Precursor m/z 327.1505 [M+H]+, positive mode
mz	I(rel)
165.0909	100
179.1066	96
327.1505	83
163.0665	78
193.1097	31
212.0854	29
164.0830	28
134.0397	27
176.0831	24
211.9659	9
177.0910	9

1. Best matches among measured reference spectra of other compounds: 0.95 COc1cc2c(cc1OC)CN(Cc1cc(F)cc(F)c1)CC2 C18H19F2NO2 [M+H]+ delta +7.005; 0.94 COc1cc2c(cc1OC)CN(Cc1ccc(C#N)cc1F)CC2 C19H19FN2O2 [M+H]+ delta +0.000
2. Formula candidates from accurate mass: C11H20F6N2O2 (+1.0 ppm), C12H19FN8S (-1.6 ppm), C16H20F2N2O3 (-3.0 ppm); 21 CHNOPSFCl formulas within 5 ppm
3. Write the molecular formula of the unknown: C16H20F2N2O3
4. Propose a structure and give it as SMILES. O=C(C1CN(Cc2ccc(F)c(F)c2)CCO1)N1CCOCC1
5. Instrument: Orbitrap ID-X
6. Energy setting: NCE 30%
